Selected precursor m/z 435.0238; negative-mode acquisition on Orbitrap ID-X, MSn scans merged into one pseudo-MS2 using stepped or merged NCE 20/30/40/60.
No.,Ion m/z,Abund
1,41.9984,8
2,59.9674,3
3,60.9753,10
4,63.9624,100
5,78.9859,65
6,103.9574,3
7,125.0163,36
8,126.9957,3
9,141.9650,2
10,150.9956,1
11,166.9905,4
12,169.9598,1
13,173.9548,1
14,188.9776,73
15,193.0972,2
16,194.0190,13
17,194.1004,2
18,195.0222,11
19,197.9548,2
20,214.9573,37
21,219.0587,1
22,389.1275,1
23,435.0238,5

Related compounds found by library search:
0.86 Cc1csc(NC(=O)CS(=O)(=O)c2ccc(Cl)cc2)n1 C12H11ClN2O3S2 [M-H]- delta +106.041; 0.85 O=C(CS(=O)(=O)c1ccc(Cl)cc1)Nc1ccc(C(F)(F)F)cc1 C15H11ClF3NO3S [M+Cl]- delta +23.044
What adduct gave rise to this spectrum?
[M-H]-
Which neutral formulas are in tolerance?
C15H13ClF3N4O4P (-1.0 ppm), C12H20Cl2FN4O4PS (+1.6 ppm), C19H17ClN2O4S2 (-1.7 ppm), C19H14ClFN2O5S (+3.4 ppm), C16H18ClFN2O5S2 (-4.3 ppm); 191 CHNOPSFCl formulas within 5 ppm
Give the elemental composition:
C19H17ClN2O4S2
Fragment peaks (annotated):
214.9573 C8H4ClO3S-, 188.9776 C7H6ClO2S-, 78.9859 CH3O2S-, 63.9624 O2S-, 60.9753 CHOS-
Is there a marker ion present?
41.9984 = cyanate
Top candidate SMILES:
CCOc1ccc(-c2csc(NC(=O)CS(=O)(=O)c3ccc(Cl)cc3)n2)cc1
